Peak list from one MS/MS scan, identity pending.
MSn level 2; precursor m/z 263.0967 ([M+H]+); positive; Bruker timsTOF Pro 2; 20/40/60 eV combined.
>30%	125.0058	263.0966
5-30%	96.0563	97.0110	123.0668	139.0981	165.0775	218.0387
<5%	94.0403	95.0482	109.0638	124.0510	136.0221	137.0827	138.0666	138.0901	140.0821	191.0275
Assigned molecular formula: C12H14N4OS. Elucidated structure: O=C(Nc1cncnc1N(C)C)c1cscc1C.
